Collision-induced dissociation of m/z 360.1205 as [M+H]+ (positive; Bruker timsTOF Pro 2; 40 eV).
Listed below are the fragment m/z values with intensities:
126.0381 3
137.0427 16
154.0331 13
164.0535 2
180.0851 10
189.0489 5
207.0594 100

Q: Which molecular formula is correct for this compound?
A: C18H21N3OS2
Q: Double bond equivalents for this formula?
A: 10
Q: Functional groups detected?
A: tertiary amine; pyrrolidine; thiophene; pyrimidine
Q: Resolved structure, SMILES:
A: Cc1sc2nc(C(C)N3CCCC3c3ccsc3)[nH]c(=O)c2c1C
Q: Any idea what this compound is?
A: 5,6-dimethyl-2-{1-[2-(thiophen-3-yl)pyrrolidin-1-yl]ethyl}-3H,4H-thieno[2,3-d]pyrimidin-4-one
